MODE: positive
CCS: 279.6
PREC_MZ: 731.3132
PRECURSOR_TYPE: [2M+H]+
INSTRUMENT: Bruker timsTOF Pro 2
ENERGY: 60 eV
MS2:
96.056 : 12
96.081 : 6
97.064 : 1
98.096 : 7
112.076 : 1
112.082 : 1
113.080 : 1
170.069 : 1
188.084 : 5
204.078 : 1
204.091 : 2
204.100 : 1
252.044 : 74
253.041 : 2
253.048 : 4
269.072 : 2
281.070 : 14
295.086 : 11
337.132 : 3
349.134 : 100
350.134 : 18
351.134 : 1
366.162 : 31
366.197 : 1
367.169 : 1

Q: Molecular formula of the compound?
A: C16H23N5O3S
Q: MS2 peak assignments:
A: 295.086 C12H15N4O3S+; 281.070 C11H13N4O3S+; 252.044 C10H10N3O3S+; 98.096 C6H12N+; 96.081 C6H10N+; 96.056 C4H6N3+
Q: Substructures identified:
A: primary amine; sulfonamide; benzene ring; piperidine
Q: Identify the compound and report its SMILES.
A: Cn1ncnc1COc1ccc(S(=O)(=O)N2CCCCC2CN)cc1
